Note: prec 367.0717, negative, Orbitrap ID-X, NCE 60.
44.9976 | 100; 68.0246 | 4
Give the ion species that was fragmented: [M+HCOO]-
Composition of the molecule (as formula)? C13H14N4O4S
Key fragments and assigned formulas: 44.9976 CHO2-
Substructures: ester; methoxy; sulfonamide; benzene ring
Structure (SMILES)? COC(=O)c1ccc(S(=O)(=O)N2CC(n3ccnn3)C2)cc1
